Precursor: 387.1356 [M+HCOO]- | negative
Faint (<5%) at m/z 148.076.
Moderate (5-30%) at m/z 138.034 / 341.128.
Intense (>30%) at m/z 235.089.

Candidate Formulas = C11H23FN4O5S (+0.2 ppm), C19H19FN2O3 (-1.7 ppm), C17H24FO4P (-6.5 ppm), C14H25F2O5P (-9.8 ppm); 65 CHNOPSFCl formulas within 10 ppm
Formula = C19H19FN2O3
Fragments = 341.128 C19H18FN2O3-; 235.089 C12H12FN2O2-
Smiles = C(CC(=O)N1CCOc2ccccc2C1)NC(=O)c1cccc(F)c1
Instrument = Bruker timsTOF Pro 2
Collision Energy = 20 eV
Ccs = 191.0
